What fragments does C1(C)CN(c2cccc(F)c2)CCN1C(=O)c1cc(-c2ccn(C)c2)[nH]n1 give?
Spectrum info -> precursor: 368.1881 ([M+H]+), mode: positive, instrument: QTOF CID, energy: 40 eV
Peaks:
- ≤ 5 %: 173.083, 195.130, 217.109
- 5–30 %: 118.065, 119.061
- > 30 %: 174.067
Ion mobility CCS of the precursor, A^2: 195.3
